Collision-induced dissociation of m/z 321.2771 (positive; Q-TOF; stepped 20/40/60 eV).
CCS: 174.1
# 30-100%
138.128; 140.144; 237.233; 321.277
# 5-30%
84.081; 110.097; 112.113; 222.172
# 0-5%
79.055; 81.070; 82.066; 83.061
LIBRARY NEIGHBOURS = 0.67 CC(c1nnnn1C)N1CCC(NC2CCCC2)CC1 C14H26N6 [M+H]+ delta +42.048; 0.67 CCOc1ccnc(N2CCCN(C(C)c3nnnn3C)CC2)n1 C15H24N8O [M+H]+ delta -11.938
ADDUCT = [M+H]+
CANDIDATE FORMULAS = C19H35F3 (+2.3 ppm), C16H37ClN4 (-2.7 ppm), C17H32N6 (+3.1 ppm), C16H36N2O4 (+7.2 ppm), C14H36N6S (-7.5 ppm); 8 CHNOPSFCl formulas within 10 ppm
FORMULA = C17H32N6
SMILES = CC1CCCCN1CCC1CCN(C(C)c2nnnn2C)CC1
